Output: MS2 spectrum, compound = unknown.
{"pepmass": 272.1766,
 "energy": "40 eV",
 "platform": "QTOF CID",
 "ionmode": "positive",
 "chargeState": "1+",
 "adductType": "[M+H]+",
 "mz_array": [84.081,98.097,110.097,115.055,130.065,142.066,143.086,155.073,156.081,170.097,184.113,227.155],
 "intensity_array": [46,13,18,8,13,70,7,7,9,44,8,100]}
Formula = C16H21N3O
Smiles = CC(C(N)=O)N1CCC(c2c[nH]c3ccccc23)CC1
